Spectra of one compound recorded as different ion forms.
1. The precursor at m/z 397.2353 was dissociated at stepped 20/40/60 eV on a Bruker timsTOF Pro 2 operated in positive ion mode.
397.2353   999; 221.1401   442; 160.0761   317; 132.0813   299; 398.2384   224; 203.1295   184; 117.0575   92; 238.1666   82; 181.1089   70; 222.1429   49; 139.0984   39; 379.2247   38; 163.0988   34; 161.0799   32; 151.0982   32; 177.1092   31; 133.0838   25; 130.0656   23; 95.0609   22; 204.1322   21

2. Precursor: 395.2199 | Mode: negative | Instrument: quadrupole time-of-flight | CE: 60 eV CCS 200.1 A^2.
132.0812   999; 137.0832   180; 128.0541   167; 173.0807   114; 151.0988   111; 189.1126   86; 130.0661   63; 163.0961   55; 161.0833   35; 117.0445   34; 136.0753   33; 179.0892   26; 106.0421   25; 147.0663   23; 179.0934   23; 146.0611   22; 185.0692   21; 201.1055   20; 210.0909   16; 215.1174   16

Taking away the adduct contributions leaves 396.2280 from 397.2353 as [M+H]+; 396.2272 from 395.2199 as [M-H]-.
FORMULA: C21H28N6O2
FRAGMENTS: from the [M+H]+ precursor, 221.1401 C11H17N4O+; 203.1295 C11H15N4+; 160.0761 C10H10NO+; 132.0813 C9H10N+; 117.0575 C8H7N+
SMILES: CN(C)c1cc(N2CC(O)CC2CNC(=O)c2cncc3c2CCCC3)ncn1
